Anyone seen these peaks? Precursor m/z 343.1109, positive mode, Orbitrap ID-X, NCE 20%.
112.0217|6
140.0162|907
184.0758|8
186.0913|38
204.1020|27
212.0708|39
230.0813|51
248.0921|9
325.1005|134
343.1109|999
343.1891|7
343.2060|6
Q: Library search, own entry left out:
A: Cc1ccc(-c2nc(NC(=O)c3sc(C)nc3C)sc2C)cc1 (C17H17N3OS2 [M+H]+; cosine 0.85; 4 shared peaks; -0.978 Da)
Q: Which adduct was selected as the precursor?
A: [M+H]+
Q: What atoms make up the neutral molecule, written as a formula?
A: C18H18N2O3S
Q: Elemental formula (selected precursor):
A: C18H19N2O3S+
Q: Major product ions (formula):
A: 325.1005 C18H17N2O2S+, 230.0813 C13H12NO3+, 140.0162 C6H6NOS+
Q: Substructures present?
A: lactone, amide, benzene ring, piperidine, thiazole
Q: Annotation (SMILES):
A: Cc1nc(C)c(C(=O)N2CCCC3(C2)OC(=O)c2ccccc23)s1
